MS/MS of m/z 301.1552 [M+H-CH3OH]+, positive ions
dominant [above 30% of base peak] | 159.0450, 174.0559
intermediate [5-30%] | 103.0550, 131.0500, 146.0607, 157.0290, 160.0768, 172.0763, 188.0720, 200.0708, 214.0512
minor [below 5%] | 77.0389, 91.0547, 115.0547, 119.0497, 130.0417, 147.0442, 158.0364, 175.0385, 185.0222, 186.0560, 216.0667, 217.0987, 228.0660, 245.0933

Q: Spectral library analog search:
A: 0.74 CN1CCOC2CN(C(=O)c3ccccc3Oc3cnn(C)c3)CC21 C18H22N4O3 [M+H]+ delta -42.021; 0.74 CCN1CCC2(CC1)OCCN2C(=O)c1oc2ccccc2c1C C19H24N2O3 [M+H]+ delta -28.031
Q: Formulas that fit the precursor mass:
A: C18H24N2O4 (+1.6 ppm), C15H25FN2O5 (-1.8 ppm), C11H21F5N6 (-1.9 ppm), C19H25FN2S (+5.7 ppm); 34 CHNOPSFCl formulas within 10 ppm
Q: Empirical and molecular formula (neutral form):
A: C18H24N2O4
Q: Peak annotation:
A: 200.0708 C12H10NO2+; 174.0559 C10H8NO2+; 159.0450 C10H7O2+; 146.0607 C9H8NO+; 131.0500 C9H7O+
Q: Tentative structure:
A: CN(CC(=O)NC(C)(C)C)C(=O)c1oc2ccccc2c1COC
Q: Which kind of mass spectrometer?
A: Bruker timsTOF Pro 2
Q: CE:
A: 40 eV
Q: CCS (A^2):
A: 171.7
